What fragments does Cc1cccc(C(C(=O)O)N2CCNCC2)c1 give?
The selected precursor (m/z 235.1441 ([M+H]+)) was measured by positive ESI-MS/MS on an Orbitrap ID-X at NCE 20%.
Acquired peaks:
{"mzs": [235.1439, 87.0915, 189.1386, 149.0596, 85.0759, 86.0837, 121.0647], "intensities": [1.00, 0.43, 0.40, 0.30, 0.12, 0.05, 0.02]}
